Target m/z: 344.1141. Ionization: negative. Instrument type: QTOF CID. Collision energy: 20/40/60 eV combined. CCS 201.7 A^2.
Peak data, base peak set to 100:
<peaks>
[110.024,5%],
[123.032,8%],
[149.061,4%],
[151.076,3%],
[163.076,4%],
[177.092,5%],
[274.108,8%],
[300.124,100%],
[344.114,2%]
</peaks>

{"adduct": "[M-H]-", "neutral_mass": "345.1212", "fragments": "300.124 C17H18NO4-, 274.108 C15H16NO4-, 177.092 C11H13O2-, 163.076 C10H11O2-, 149.061 C9H9O2-, 110.024 C5H4NO2-", "formula": "C18H19NO6", "groups": "carboxylic acid; amide; benzene ring; furan", "name": "5-{[2-(2,3-dihydro-1,4-benzodioxin-6-yl)-2-methylpropyl]carbamoyl}furan-2-carboxylic acid", "smiles": "CC(C)(CNC(=O)c1ccc(C(=O)O)o1)c1ccc2c(c1)OCCO2"}
